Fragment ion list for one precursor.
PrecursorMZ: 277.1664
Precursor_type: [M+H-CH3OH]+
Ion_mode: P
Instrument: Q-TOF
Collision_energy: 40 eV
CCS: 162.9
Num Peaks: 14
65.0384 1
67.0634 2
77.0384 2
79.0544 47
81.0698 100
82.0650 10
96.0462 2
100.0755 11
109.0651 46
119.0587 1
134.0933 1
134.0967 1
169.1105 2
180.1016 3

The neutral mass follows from [M+H-CH3OH]+ as 277.1664 + 31.0189 = 308.1853 Da.
14 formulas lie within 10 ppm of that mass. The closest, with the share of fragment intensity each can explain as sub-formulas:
C15H24N4O3 +1.6 ppm, 99%
C12H25FN4O4 -2.1 ppm, 96%
C9H25N8O2P +5.0 ppm, 98%
Best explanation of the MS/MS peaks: C15H24N4O3 (+1.6 ppm, RDBE 6).
Peak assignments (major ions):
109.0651 C7H9O+, loss of C7H12N4O
100.0755 C5H10NO+, loss of C9H11N3O
82.0650 C5H8N+, loss of C9H13N3O2
81.0698 C6H9+, loss of C8H12N4O2
79.0544 C6H7+, loss of C8H14N4O2
These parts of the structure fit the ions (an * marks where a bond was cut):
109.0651 *C(=O)C1(*)CCCCC1
100.0755 *CC1(O)CCN(*)C1
81.0698 *C1(*)CCCCC1
79.0544 *C1(*)CCCCC1
All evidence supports C15H24N4O3 with the connectivity COC1(C(=O)N2CCC(O)(Cn3ccnn3)C2)CCCCC1.
